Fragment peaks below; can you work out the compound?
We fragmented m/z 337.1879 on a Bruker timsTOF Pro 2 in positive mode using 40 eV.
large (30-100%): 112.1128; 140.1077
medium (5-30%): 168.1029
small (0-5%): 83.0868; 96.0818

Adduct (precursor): [M+H]+. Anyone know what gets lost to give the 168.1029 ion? C7H11N3O2. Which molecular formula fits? C16H24N4O4. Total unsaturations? 7. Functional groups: carboxylic acid, amide, lactam, pyrazole. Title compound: 2-methyl-2-{3-[2-(2-oxoazocan-1-yl)acetamido]-1H-pyrazol-1-yl}propanoic acid. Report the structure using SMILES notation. OC(=O)C(C)(C)n1ccc(NC(=O)CN2CCCCCCC2=O)n1.
